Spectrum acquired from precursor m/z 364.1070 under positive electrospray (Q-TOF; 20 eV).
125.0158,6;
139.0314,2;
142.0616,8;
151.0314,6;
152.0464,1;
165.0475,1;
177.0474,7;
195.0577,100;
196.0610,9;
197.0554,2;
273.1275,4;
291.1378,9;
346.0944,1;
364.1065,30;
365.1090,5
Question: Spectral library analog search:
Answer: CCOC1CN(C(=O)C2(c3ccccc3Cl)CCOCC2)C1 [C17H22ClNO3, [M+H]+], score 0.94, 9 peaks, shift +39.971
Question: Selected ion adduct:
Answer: [M+H]+
Question: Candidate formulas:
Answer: C15H14F5N3O2 (-2.5 ppm), C17H18ClN3O4 (+3.1 ppm), C18H19ClFN3S (+6.9 ppm), C9H19F2N5O6S (-7.4 ppm), C21H18NO3P (-7.5 ppm); 109 CHNOPSFCl formulas within 10 ppm
Question: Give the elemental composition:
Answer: C17H18ClN3O4
Question: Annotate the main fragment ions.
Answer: 177.0474 C11H10Cl+; 151.0314 C9H8Cl+; 142.0616 C5H8N3O2+
Question: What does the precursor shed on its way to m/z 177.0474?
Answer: C6H9N3O4
Question: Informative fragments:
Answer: 125.0158 = chlorobenzyl
Question: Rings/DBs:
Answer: 10
Question: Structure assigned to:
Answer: 2-{3-[4-(2-chlorophenyl)oxane-4-amido]-1H-pyrazol-1-yl}acetic acid
Question: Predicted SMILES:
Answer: O=C(O)Cn1ccc(NC(=O)C2(c3ccccc3Cl)CCOCC2)n1
